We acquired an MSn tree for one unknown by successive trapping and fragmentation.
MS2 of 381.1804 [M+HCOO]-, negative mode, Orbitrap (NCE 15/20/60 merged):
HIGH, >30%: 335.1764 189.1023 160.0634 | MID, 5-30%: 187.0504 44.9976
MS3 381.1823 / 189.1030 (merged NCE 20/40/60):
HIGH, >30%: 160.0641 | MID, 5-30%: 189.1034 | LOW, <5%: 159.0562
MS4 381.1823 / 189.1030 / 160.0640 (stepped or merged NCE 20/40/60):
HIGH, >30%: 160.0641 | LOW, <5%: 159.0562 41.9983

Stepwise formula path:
C22H25N2O4-, minus C11H12O3 gives C11H13N2O-, minus C2H5 gives C9H8N2O-
Empirical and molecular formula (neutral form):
C21H24N2O2
SMILES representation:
CCN1C(=O)CCc2cc(NC(=O)CCCc3ccccc3)ccc21
